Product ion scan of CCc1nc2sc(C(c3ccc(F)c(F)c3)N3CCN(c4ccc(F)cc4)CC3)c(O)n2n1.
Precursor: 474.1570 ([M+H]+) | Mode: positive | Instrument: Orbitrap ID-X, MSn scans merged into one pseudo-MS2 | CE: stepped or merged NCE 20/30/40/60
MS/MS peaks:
m/z;Relative intensity;Annotation
56.0494;12;C3H6N+
136.0557;18;C8H7FN+
138.0713;51;C8H9FN+
169.9997;49;
181.1137;100;C10H14FN2+
211.0137;29;
266.0558;29;C12H10F2N3S+
294.0508;57;C13H10F2N3OS+
